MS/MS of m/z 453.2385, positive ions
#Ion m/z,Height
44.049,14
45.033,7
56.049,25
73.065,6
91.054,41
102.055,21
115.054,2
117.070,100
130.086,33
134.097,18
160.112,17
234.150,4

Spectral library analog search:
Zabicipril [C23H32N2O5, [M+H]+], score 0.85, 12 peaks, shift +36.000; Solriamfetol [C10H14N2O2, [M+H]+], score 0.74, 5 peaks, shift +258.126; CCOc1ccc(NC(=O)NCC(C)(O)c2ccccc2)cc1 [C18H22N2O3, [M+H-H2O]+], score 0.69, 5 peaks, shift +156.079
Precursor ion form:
[M+H]+
Proposed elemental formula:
C26H32N2O5
Key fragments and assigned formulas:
130.086 C6H12NO2+, 117.070 C9H9+, 102.055 C4H8NO2+, 91.054 C7H7+, 56.049 C3H6N+
What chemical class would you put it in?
Organic acids and derivatives > Peptidomimetics > Peptoid-peptide hybrids
Identify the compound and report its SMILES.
C1(N(CC(=O)O)C(=O)C(C)NC(CCc2ccccc2)C(=O)OCC)Cc2ccccc2C1
What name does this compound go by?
Delapril
Which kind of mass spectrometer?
Orbitrap ID-X
Which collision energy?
NCE 60%
